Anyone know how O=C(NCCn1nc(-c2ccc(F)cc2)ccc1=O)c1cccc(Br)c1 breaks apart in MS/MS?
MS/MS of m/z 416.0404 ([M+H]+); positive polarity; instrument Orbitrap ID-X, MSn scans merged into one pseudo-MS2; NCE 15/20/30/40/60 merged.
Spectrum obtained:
225.9862 [1000]
182.9439 [801]
416.0405 [456]
182.9551 [363]
217.0772 [253]
76.0306 [230]
172.9596 [222]
75.0228 [108]
94.0412 [69]
154.9490 [69]
191.0614 [67]
216.0933 [43]
50.0151 [32]
123.0352 [22]
